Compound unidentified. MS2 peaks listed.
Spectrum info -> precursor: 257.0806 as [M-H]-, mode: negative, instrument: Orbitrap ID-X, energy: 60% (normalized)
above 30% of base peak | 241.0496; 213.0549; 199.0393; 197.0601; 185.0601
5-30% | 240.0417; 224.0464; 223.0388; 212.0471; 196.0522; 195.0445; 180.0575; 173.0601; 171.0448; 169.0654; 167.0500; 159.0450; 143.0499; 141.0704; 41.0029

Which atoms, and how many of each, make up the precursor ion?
C15H13O4-
Interpreted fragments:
241.0496 C14H9O4-, 213.0549 C13H9O3-, 197.0601 C13H9O2-
Neutral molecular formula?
C15H14O4
Count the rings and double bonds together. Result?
9
Name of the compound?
Isorhapontigenin
Structure, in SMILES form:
COc1cc(C=Cc2cc(O)cc(O)c2)ccc1O
Organism(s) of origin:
Picea glauca, Gnetum parvifolium, among others
